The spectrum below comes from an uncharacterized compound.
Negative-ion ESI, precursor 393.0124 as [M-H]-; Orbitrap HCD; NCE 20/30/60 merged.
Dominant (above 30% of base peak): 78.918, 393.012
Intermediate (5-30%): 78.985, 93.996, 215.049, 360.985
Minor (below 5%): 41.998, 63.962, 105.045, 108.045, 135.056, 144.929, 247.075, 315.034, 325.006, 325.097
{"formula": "C13H19BrN2O5S", "smiles": "COC1(CNC(=O)c2ccc(Br)o2)CCN(S(C)(=O)=O)CC1"}
